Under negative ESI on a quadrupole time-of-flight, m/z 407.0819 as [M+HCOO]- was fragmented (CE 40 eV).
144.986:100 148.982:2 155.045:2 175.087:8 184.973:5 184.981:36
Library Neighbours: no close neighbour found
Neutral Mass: 362.0833
Candidate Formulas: C9H18ClF2N6O3P (+0.7 ppm), C18H16ClFN2O3 (+1.0 ppm), C13H19ClF4N2OS (-1.6 ppm); 129 CHNOPSFCl formulas within 10 ppm
Formula: C18H16ClFN2O3
Fragments: 184.981 C8H3ClFO2-, 175.087 C10H11N2O-, 144.986 C6H3ClFO-
Smiles: NC(=O)c1cccc2c1CCCN2C(=O)COc1ccc(F)cc1Cl
Name: 1-[2-(2-chloro-4-fluorophenoxy)acetyl]-1,2,3,4-tetrahydroquinoline-5-carboxamide
